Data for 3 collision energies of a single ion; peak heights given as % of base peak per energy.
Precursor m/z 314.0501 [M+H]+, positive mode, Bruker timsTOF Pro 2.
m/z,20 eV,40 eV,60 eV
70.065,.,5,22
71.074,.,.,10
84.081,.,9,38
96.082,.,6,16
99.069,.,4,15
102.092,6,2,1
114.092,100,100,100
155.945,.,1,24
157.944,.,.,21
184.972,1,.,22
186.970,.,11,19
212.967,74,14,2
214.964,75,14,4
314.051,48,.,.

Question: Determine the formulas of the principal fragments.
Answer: 212.967 C7H6BrN2O+, 184.972 C6H6BrN2+, 155.945 C5H3BrN+, 114.092 C6H12NO+, 99.069 C5H9NO+, 96.082 C6H10N+, 84.081 C5H10N+, 70.065 C4H8N+
Question: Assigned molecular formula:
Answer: C12H16BrN3O2
Question: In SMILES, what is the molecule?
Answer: CC1CN(CC(=O)Nc2ccc(Br)cn2)CCO1
